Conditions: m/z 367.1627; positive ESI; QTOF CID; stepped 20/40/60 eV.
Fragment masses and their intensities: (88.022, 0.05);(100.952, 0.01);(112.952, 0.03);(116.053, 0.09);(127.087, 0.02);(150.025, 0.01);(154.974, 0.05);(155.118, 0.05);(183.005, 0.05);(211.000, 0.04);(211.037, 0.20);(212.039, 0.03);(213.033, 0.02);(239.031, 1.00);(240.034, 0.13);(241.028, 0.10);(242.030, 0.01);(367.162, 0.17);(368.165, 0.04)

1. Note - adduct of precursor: [M+H]+
2. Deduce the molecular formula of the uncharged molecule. C17H26N4OS2
3. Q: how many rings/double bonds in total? 7
4. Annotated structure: CCN(CC)c1nc2sc(C(=O)N3CCC(N(C)CC)C3)cc2s1
